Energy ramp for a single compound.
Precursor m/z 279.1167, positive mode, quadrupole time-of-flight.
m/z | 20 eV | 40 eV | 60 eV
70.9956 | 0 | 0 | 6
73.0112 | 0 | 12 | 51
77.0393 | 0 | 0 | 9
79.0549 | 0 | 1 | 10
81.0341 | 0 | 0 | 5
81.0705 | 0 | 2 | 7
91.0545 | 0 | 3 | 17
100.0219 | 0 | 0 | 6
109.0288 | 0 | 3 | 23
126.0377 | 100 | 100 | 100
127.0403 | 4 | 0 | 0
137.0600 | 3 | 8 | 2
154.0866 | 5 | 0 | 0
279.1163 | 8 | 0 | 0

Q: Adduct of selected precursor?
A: [M+H]+
Q: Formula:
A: C14H18N2O2S
Q: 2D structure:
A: Cc1csc(C(C)NC(=O)c2occc2C(C)C)n1
Q: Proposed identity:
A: N-[1-(4-methyl-1,3-thiazol-2-yl)ethyl]-3-(propan-2-yl)furan-2-carboxamide
